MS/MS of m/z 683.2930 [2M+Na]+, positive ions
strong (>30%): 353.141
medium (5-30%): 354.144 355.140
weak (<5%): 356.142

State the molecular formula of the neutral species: C17H22N4OS. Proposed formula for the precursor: C34H44N8NaO2S2+. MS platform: Bruker timsTOF Pro 2. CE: 40 eV. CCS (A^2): 265.0.
